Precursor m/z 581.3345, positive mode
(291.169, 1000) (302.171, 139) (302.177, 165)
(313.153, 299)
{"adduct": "[2M+H]+", "formula": "C16H22N2O3", "instrument": "Bruker timsTOF Pro 2", "collision_energy": "20 eV", "ccs": "239.5"}
